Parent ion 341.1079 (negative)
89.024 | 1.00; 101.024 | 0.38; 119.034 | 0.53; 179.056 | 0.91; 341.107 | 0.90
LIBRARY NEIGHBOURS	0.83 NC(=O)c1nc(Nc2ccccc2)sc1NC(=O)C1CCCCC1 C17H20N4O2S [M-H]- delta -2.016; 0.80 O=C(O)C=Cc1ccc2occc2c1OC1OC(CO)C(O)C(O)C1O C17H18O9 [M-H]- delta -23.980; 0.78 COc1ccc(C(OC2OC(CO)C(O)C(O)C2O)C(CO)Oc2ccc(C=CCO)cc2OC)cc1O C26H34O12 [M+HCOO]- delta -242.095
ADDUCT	[M-H]-
NEUTRAL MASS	342.1162
FORMULA	C12H22O11
FRAGMENTS	179.056 C6H11O6-, 119.034 C4H7O4-, 101.024 C4H5O3-, 89.024 C3H5O3-
CLASS	Organooxygen compounds / Carbohydrates and carbohydrate conjugates
NAME	trehalose
SMILES	OCC1OC(OC2OC(CO)C(O)C(O)C2O)C(O)C(O)C1O
REPORTED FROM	Caenorhabditis elegans, Streptomyces coelicolor, Streptomyces albidoflavus and others
INSTRUMENT	Orbitrap ID-X
COLLISION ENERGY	NCE 20
